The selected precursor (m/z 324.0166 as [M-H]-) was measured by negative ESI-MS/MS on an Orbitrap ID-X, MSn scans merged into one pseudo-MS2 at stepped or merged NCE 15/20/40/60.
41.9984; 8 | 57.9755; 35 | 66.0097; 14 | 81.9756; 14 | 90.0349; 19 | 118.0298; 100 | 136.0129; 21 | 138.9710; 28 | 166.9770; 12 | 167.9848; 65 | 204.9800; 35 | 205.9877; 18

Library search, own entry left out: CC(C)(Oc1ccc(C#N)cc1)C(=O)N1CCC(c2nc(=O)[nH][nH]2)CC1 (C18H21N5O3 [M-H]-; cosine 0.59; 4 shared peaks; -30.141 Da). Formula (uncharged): C12H6F3N5OS. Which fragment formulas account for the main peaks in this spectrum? 204.9800 C5F3N4S-; 118.0298 C7H4NO-; 90.0349 C6H4N-. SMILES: FC(F)(F)c1nnc2sc(Cc3noc4ccccc34)nn12.
